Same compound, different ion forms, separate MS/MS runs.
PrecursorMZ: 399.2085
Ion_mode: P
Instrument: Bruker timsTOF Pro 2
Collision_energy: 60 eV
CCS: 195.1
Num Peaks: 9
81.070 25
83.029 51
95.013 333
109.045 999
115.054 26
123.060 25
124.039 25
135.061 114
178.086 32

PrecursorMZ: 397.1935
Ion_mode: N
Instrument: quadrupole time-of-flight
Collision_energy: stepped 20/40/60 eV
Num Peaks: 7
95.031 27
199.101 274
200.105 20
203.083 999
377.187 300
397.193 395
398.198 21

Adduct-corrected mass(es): 398.2012 from 399.2085 as [M+H]+, 398.2008 from 397.1935 as [M-H]-.
Q: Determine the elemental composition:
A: C23H27FN2O3
Q: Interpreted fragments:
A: from the [M+H]+ precursor, 178.086 C10H12NO2+; 135.061 C9H8F+; 109.045 C7H6F+; 95.013 C5H3O2+
Q: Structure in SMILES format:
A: O=C(NC(c1ccccc1F)C1CCCC1)C1CCN(C(=O)c2ccco2)CC1
